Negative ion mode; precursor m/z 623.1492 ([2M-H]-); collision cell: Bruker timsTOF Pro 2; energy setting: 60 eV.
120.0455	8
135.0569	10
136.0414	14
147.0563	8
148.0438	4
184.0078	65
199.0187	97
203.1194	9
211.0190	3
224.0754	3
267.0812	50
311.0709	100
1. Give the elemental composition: C13H16N2O5S
2. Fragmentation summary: 311.0709 C13H15N2O5S-; 267.0812 C12H15N2O3S-; 184.0078 C7H6NO3S-
3. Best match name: 2-[1-(4-carbamoylbenzenesulfonyl)pyrrolidin-3-yl]acetic acid
4. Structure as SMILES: NC(=O)c1ccc(S(=O)(=O)N2CCC(CC(=O)O)C2)cc1
